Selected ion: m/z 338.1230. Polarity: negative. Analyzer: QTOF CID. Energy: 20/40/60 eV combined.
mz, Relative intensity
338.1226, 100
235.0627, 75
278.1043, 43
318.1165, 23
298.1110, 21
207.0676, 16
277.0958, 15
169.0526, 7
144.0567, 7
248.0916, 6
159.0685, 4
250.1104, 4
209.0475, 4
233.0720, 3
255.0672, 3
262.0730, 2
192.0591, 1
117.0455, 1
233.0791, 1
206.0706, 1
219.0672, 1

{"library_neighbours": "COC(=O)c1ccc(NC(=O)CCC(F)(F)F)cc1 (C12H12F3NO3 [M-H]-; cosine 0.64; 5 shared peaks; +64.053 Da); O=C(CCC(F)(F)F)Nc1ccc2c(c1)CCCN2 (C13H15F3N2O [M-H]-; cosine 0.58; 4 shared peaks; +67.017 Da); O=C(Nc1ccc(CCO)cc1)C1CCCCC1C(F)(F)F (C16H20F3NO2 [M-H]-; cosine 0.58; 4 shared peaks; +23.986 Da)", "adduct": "[M-H]-", "candidate_formulas": "C15H16F3N5O (-1.2 ppm), C17H20ClF2N3 (-3.3 ppm), C14H23F2NO4S (-3.9 ppm), C8H21F3N5O4P (+5.8 ppm), C11H22ClF4N3O2 (-10.0 ppm); 53 CHNOPSFCl formulas within 10 ppm", "formula": "C15H16F3N5O", "fragments": "318.1165 C15H14F2N5O-, 298.1110 C15H13FN5O-, 278.1043 C15H12N5O-, 235.0627 C13H7N4O-, 209.0475 C11H5N4O-, 207.0676 C12H7N4-, 144.0567 C8H6N3-", "smiles": "CN1CC(C(=O)Nc2c[nH]nc2-c2ccccn2)C(C(F)(F)F)C1", "name": "(3S,4S)-1-methyl-N-[3-(pyridin-2-yl)-1H-pyrazol-4-yl]-4-(trifluoromethyl)pyrrolidine-3-carboxamide"}
